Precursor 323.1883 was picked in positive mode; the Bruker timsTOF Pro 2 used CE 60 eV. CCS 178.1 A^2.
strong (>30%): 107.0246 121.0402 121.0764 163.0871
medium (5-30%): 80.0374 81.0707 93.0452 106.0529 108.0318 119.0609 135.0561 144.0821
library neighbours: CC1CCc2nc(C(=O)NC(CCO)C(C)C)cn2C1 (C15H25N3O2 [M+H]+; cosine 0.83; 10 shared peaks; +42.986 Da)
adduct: [M+H]+
formula: C16H23FN4O2
rdbe: 7
smiles: NC(=O)C(F)C1CCN(C(=O)c2cnc3n2CCCCC3)CC1
